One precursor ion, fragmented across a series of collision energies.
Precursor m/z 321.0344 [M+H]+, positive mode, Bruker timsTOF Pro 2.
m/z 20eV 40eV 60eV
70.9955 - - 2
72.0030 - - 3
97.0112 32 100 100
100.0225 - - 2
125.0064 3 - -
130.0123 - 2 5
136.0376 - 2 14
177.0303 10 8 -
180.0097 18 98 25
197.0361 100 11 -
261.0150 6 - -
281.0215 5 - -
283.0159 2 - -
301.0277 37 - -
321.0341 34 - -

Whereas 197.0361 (C6H8F3N2S+) is the most intense fragment under gentle conditions, 97.0112 (C5H5S+) prevails under harsh ones.
Fragments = 301.0277 C12H11F2N2OS2+; 197.0361 C6H8F3N2S+; 180.0097 C6H5F3NS+; 97.0112 C5H5S+
Formula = C12H11F3N2OS2
Smiles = Cc1csc(C(NC(=O)Cc2cccs2)C(F)(F)F)n1
Name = 2-(thiophen-2-yl)-N-[2,2,2-trifluoro-1-(4-methyl-1,3-thiazol-2-yl)ethyl]acetamide
